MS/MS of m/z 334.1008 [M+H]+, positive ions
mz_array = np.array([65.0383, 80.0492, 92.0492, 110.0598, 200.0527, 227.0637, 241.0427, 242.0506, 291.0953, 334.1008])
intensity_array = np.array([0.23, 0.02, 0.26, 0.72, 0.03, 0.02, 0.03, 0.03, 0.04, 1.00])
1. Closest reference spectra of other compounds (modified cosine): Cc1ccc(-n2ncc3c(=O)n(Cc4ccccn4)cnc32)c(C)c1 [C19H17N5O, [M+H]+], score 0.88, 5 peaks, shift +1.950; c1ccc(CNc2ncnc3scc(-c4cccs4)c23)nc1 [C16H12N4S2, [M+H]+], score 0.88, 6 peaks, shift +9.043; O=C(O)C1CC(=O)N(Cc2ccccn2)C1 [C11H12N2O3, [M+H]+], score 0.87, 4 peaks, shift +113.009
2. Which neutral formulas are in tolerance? C19H15N3OS (-0.2 ppm), C11H25ClNO4PS (+1.4 ppm), C8H15ClF3N7O2 (+2.2 ppm), C16H13F2N3O3 (+3.1 ppm), C10H15N5O8 (+4.4 ppm); 35 CHNOPSFCl formulas within 5 ppm
3. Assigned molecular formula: C19H15N3OS
4. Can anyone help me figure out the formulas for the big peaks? 242.0506 C13H10N2OS+; 92.0492 C6H6N+
5. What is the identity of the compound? 7-(4-METHYLPHENYL)-3-[(PYRIDIN-2-YL)METHYL]-3H,4H-THIENO[3,2-D]PYRIMIDIN-4-ONE
6. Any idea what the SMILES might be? Cc1ccc(-c2csc3c(=O)n(Cc4ccccn4)cnc23)cc1
7. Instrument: Orbitrap ID-X
8. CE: stepped or merged NCE 20/45/60
